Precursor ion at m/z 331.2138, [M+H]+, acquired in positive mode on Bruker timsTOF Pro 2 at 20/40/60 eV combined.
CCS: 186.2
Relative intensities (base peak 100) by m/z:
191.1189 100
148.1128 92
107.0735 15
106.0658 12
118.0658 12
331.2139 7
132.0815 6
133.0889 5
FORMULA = C18H26N4O2
SMILES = Cc1cccnc1C(NC(=O)N1CC(=O)N(CC2CC2)C1)C(C)C
